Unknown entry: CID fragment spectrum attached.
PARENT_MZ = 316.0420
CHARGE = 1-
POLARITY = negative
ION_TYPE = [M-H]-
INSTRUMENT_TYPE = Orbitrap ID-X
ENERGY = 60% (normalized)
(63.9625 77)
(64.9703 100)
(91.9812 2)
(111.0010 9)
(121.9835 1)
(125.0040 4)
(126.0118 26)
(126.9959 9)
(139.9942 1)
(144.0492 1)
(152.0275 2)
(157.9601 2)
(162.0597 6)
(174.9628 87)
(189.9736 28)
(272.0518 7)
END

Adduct [M-H]- -> M = 316.0420 + 1.0073 = 317.0493 Da
Taking C13H16ClNO4S from the 36 candidates at 5 ppm (+1.3 ppm error, RDBE 6).
Candidate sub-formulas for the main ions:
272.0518 C12H15ClNO2S-, loss of carbon dioxide (CO2)
189.9736 C6H5ClNO2S-, loss of C7H10O2
174.9628 C6H4ClO2S-, loss of C7H11NO2
162.0597 C6H12NO2S-, loss of C7H3ClO2
111.0010 C6H4Cl-, loss of C7H11NO4S
64.9703 HO2S-, loss of C13H14ClNO2
63.9625 O2S-, loss of C13H15ClNO2
Structural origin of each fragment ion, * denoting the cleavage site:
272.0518 *CC1CCCCN1S(=O)(=O)c1ccc(Cl)cc1
189.9736 *N(*)S(=O)(=O)c1ccc(Cl)cc1
174.9628 *S(=O)(=O)c1ccc(Cl)cc1
162.0597 *CC1CCCCN1S(*)(=O)=O
Final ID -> c1(S(=O)(=O)N2CCCCC2CC(=O)O)ccc(Cl)cc1 | C13H16ClNO4S
